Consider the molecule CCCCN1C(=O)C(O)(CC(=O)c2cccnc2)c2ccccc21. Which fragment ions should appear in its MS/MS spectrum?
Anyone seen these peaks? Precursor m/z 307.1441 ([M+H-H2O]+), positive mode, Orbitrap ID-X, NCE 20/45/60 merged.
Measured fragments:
91.054 | 199; 116.049 | 127; 172.040 | 265; 251.083 | 161; 307.147 | 1000
